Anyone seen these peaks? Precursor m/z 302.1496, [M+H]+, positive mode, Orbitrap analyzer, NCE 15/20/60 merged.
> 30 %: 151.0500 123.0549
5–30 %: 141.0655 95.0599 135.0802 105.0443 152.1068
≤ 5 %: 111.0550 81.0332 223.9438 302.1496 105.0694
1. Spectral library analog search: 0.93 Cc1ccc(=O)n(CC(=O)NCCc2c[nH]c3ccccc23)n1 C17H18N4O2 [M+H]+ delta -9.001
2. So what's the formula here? C16H19N3O3
3. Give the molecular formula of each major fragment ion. 151.0500 C7H7N2O2+, 135.0802 C9H11O+, 123.0549 C6H7N2O+, 105.0443 C6H5N2+, 95.0599 C5H7N2+
4. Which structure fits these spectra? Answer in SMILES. COc1ccc(CCNC(=O)Cn2nc(C)ccc2=O)cc1
